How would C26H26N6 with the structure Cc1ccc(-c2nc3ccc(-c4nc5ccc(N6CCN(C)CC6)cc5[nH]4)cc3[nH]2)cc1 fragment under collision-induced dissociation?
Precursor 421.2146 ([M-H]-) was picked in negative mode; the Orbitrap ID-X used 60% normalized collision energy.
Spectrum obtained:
major, over 30%: m/z 362.1393 [C23H16N5-] 350.1393 [C22H16N5-] 337.1318 [C21H15N5-]
moderate, 5 to 30%: m/z 421.2128 [C26H25N6-] 322.1208 [C21H14N4-] 364.1549 [C23H18N5-] 336.1350 [C22H16N4-]
minor, up to 5%: m/z 391.1657 [C24H19N6-] 348.1235 [C22H14N5-] 232.0877
